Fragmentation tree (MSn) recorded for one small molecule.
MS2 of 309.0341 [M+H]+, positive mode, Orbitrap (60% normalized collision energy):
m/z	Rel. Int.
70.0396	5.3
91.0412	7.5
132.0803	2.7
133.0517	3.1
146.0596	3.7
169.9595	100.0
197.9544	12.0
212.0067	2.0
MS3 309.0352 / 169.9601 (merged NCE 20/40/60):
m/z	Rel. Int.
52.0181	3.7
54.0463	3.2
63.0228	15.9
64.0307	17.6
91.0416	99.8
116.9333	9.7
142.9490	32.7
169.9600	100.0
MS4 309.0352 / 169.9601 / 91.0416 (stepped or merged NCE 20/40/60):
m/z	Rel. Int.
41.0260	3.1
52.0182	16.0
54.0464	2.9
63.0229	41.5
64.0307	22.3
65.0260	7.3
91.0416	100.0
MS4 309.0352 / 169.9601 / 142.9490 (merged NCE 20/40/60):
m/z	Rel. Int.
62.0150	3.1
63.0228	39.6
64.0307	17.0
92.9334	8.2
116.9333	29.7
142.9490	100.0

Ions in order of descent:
C12H14BrN4O+, minus C6H9N3O gives C6H5BrN+, minus Br gives C6H5N+
C12H14BrN4O+, minus C6H9N3O gives C6H5BrN+, minus CHN gives C5H4Br+
What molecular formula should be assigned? C12H13BrN4O
Can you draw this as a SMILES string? CC(Cn1cncn1)C(=O)Nc1ccc(Br)cc1
